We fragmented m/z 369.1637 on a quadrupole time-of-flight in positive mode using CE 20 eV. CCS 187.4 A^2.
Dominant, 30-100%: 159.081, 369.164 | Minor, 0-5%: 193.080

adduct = [M+H]+
formula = C21H24N2O2S
groups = amide, benzene ring, thiophene
smiles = O=C(c1ccc2c(c1)CCCC2)N1CCCN(C(=O)c2cccs2)CC1
